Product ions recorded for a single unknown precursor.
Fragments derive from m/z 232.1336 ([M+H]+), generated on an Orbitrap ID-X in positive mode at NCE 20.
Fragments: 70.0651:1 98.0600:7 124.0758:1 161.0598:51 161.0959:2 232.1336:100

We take [M+H]+, so the intact neutral weighs 232.1336 - 1.0073 = 231.1263 Da.
A 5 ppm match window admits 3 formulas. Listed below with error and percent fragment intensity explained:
C7H17N7S -1.3 ppm, 84%
C14H17NO2 +1.7 ppm, 100%
C11H18FNO3 -3.2 ppm, 15%
Alternative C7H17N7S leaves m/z 98.0600 unexplained; C14H17NO2 annotates it as C5H8NO+.
C14H17NO2 is favoured by the fragmentation data (+1.7 ppm; RDBE 7).
Explaining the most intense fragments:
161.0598 C10H9O2+, loss of pyrrolidine (C4H9N)
98.0600 C5H8NO+, loss of C9H10O
Possible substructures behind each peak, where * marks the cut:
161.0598 *C(=O)C=Cc1ccc(OC)cc1
98.0600 *C(=O)N1CCCC1
npclassifier: Alkaloids > Lysine alkaloids > Piperidine alkaloids
Known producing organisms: Piper sarmentosum, Piper lolot
Thus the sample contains Piperlotine A (C14H17NO2), drawn as COc1ccc(C=CC(=O)N2CCCC2)cc1.
